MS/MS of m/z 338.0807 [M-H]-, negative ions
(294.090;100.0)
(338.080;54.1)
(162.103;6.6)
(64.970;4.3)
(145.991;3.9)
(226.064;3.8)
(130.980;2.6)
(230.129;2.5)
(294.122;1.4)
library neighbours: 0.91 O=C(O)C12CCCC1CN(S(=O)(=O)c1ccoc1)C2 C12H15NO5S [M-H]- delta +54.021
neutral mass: 339.0889
candidate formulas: C17H22ClNS2 (-0.7 ppm), C16H14N5O2P (-1.6 ppm), C14H17N3O5S (-2.7 ppm), C8H16F3N3O8 (-2.9 ppm); 45 CHNOPSFCl formulas within 5 ppm
formula: C14H17N3O5S
fragments: 294.090 C13H16N3O3S-; 162.103 C9H12N3-; 64.970 HO2S-
neutral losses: CO2 (carbon dioxide) to 294.090
groups: carboxylic acid; sulfonamide; piperidine; furan; pyrazole
smiles: Cn1cc(C(=O)O)c(C2CCCN(S(=O)(=O)c3ccoc3)C2)n1
instrument: Orbitrap ID-X
collision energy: NCE 20%
